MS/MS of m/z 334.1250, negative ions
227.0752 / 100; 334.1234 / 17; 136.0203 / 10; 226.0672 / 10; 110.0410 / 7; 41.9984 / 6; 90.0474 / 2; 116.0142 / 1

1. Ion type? [M-H]-
2. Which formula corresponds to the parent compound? C21H18FNO2
3. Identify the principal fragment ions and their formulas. 227.0752 C14H10FNO-; 226.0672 C14H9FNO-; 136.0203 C7H3FNO-; 110.0410 C6H5FN-; 41.9984 CNO-
4. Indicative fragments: 41.9984 = cyanate
5. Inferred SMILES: Cc1cccc(OCc2ccc(C(=O)Nc3ccc(F)cc3)cc2)c1
6. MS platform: Orbitrap ID-X, MSn scans merged into one pseudo-MS2
7. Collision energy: merged NCE 20/40/45/60
